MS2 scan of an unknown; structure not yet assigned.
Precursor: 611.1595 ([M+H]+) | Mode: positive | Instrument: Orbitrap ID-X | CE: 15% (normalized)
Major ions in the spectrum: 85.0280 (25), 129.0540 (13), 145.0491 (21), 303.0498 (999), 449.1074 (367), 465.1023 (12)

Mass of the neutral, [M+H]+ basis: 611.1595 - 1.0073 = 610.1522 Da
5 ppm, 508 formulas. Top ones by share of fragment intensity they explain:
C32H26N4O7S 0.0 ppm, 100%
C26H25F3N4O10 -0.1 ppm, 100%
C32H32ClO8P -0.2 ppm, 100%
C24H22N10O10 +0.3 ppm, 100%
C27H30O16 -1.9 ppm, 100%
Coverage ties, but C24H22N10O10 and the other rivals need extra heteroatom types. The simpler C27H30O16 is right (-1.9 ppm; RDBE 13).
Top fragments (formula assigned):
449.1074 C21H21O11+, loss of an anhydrohexose (C6H10O5)
303.0498 C15H11O7+, loss of C12H20O9
Matched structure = Sinocrassoside C1, C27H30O16, CC1OC(Oc2cc(O)c3c(=O)c(OC4OC(CO)C(O)C(O)C4O)c(-c4ccc(O)cc4)oc3c2O)C(O)C(O)C1O
Natural-product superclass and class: Shikimates and Phenylpropanoids; Flavonoids
